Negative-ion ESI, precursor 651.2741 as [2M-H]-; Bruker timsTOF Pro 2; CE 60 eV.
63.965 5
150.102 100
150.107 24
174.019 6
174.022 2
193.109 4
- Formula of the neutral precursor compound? C14H22N4O3S
- Fragment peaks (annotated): 150.102 C8H12N3-
- Calculate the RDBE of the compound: 6
- functional_groups: sulfone, urea
- Structure, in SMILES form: CC1(NC(=O)Nc2ccc(C(C)(C)C)nn2)CCS(=O)(=O)C1
